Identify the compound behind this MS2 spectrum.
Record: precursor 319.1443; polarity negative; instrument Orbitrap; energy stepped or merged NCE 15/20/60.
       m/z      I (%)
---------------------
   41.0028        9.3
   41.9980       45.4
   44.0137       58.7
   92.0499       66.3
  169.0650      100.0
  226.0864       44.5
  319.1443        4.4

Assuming [M-H]-, what neutral mass results? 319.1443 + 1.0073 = 320.1516 Da.
We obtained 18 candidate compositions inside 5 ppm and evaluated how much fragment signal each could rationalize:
C12H24N4O4S -0.8 ppm, 69%
C10H18F2N8O2 -1.6 ppm, 100%
C13H17FN8O +2.0 ppm, 86%
C20H20N2O2 -2.8 ppm, 100%
C11H22FN6O2P -3.2 ppm, 100%
Equal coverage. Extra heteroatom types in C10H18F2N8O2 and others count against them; C20H20N2O2 stands (-2.8 ppm, RDBE 12).
MS2 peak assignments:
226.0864 C14H12NO2-, loss of C6H7N
169.0650 C12H9O-, loss of C8H10N2O
92.0499 C6H6N-, loss of C14H13NO2
44.0137 CH2NO-, loss of C19H17NO
41.9980 CNO-, loss of C19H19NO; cyanate
Substructures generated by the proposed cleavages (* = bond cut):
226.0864 *C(=O)NCCC(O)c1cccc2ccccc12
169.0650 *CC(O)c1cccc2ccccc12
92.0499 *Nc1ccccc1
Pretty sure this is C(=O)(NCCC(O)c1cccc2ccccc12)Nc1ccccc1 - formula checks out as C20H20N2O2.
